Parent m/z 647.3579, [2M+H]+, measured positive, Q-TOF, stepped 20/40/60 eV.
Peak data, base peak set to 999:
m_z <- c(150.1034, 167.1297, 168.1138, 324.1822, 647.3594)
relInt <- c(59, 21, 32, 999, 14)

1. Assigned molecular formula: C18H21N5O
2. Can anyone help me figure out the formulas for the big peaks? 324.1822 C18H22N5O+, 150.1034 C8H12N3+
3. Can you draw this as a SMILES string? CCc1nnc2n1CC(NC(=O)CCc1ccc(C#N)cc1)CC2
